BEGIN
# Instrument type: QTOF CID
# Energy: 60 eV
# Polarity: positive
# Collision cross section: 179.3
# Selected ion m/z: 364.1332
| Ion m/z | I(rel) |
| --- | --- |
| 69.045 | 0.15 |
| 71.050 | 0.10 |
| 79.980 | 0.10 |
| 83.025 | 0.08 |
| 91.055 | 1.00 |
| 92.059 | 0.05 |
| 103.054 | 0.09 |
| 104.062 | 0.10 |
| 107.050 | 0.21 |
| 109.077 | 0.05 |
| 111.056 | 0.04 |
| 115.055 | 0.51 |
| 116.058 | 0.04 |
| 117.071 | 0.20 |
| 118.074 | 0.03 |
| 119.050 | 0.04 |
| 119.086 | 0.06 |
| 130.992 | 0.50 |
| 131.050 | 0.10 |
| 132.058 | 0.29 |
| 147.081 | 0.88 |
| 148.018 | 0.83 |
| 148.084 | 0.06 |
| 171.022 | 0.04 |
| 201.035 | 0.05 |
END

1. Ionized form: [M+H]+
2. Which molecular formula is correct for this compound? C17H21N3O4S
3. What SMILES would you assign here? COc1cccc2c1CCC2NS(=O)(=O)c1cnn(C2CCOC2)c1
